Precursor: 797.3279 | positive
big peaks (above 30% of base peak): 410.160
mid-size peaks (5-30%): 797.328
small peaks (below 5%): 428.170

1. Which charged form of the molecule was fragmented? [2M+Na]+
2. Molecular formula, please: C22H21N5O2
3. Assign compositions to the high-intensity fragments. 410.160 C22H21N5NaO2+
4. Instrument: Bruker timsTOF Pro 2
5. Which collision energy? stepped 20/40/60 eV
6. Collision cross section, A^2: 282.4
